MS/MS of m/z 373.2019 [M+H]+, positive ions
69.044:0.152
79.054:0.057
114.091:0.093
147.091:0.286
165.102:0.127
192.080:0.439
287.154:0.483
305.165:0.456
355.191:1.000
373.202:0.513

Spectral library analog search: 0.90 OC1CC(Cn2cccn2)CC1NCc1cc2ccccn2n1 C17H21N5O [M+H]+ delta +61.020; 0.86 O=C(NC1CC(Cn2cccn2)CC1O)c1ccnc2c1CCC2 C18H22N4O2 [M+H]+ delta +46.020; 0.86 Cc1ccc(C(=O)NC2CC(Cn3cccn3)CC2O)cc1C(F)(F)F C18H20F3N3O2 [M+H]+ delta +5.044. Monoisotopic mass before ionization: 372.1950. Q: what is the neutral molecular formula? C23H24N4O. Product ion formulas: 355.191 C23H23N4+, 305.165 C20H21N2O+, 287.154 C20H19N2+, 192.080 C14H10N+, 165.102 C9H13N2O+, 147.091 C9H11N2+, 114.091 C6H12NO+, 69.044 C3H5N2+. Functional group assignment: alcohol, secondary amine, nitrile, benzene ring, pyrazole. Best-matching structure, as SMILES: c1ccn(CC2CC(O)C(NCc3ccc(-c4ccccc4C#N)cc3)C2)n1. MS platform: Orbitrap ID-X. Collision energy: NCE 20%.
